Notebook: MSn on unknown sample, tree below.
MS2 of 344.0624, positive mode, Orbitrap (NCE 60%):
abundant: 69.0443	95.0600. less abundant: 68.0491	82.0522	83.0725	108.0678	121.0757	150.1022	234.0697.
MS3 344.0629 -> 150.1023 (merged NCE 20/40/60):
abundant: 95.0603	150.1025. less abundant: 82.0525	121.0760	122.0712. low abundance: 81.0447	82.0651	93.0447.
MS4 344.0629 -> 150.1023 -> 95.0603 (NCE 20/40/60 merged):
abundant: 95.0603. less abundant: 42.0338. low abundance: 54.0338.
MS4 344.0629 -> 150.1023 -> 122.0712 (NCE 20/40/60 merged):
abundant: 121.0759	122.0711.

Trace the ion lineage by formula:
C14H16ClFN3O2S+ -(C6H4ClFO2S)-> C8H12N3+ -(C3H5N)-> C5H7N2+
C14H16ClFN3O2S+ -(C6H4ClFO2S)-> C8H12N3+ -(C2H4)-> C6H8N3+
What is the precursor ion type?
[M+H]+
Give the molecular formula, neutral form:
C14H15ClFN3O2S
Predicted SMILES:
O=S(=O)(c1cc(Cl)ccc1F)N1CCCC(c2ncc[nH]2)C1
Chemical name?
1-(5-chloro-2-fluorobenzenesulfonyl)-3-(1H-imidazol-2-yl)piperidine
